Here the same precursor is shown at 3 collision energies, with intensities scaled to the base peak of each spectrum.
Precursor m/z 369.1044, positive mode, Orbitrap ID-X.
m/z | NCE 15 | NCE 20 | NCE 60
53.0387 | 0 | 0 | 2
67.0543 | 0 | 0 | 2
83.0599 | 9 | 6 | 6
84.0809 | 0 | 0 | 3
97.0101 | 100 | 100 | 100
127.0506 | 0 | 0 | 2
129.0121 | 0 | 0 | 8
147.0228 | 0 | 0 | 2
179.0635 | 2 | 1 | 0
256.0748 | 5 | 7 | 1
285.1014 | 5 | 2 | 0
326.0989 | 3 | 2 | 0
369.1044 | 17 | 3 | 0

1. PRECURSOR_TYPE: [M+H]+
2. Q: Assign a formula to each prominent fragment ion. 97.0101 C5H5S+
3. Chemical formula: C15H20N4O3S2
4. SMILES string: c1(CNC(=O)N2CCC(S(=O)(=O)c3nccn3C)CC2)cccs1
